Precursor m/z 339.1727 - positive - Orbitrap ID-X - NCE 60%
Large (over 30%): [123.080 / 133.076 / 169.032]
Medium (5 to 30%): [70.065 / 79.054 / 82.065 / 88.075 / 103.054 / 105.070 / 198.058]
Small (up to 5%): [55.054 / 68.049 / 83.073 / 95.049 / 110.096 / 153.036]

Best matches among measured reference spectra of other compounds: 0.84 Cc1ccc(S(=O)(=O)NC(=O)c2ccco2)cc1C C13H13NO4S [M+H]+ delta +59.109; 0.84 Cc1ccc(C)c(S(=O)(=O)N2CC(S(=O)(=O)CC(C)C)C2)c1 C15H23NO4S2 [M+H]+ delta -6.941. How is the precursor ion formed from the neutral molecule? [M+H]+. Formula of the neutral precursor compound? C17H26N2O3S. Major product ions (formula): 169.032 C8H9O2S+, 123.080 C8H11O+, 105.070 C8H9+. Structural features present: alcohol, tertiary amine, sulfonamide, benzene ring, piperidine, pyrrolidine. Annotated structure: CCc1ccc(S(=O)(=O)N2CCC(N3CCC(O)C3)CC2)cc1.
